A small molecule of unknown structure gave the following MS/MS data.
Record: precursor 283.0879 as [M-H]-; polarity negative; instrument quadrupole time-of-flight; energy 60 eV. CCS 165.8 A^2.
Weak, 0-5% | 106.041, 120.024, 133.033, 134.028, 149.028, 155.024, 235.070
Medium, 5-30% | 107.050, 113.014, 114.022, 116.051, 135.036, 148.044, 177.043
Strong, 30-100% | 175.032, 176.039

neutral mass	284.0961
formula	C16H13FN2O2
rdbe	11
groups	benzene ring, pyrimidine, aryl fluoride
smiles	Cc1ccccc1OCc1nc2cc(F)ccc2c(=O)[nH]1
